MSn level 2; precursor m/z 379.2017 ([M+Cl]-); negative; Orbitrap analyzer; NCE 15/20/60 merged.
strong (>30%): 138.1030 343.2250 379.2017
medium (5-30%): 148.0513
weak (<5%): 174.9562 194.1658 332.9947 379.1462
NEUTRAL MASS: 344.2325
PRECURSOR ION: C18H28ClN6O-
FRAGMENTS: 343.2250 C18H27N6O-, 194.1658 C11H20N3-, 148.0513 C7H6N3O-, 138.1030 C7H12N3-
NEUTRAL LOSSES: ClH (hydrogen chloride) to 343.2250
FORMULA: C18H28N6O
RDBE: 8
GROUPS: urea, pyrazole, pyrimidine
SMILES: Cc1nccc(CNC(=O)Nc2cc(C(C)(C)C)nn2C(C)(C)C)n1
